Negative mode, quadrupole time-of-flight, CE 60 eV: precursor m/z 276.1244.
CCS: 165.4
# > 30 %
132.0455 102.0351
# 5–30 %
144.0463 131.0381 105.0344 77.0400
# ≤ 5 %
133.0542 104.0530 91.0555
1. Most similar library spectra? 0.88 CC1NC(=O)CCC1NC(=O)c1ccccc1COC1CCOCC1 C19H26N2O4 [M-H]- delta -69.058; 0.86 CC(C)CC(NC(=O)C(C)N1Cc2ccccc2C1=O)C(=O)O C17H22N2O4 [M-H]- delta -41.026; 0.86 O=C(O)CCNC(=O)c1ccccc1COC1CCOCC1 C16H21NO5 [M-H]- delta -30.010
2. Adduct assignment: [M-H]-
3. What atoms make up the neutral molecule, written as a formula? C15H19NO4
4. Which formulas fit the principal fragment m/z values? 144.0463 C9H6NO-, 132.0455 C8H6NO-, 131.0381 C8H5NO-, 105.0344 C7H5O-, 102.0351 C7H4N-
5. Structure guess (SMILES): COCc1ccccc1C(=O)N1CCCC(C(=O)O)C1
